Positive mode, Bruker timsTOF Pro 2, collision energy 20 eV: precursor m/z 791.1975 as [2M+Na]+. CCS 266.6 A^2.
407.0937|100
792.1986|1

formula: C16H15F3N4O4
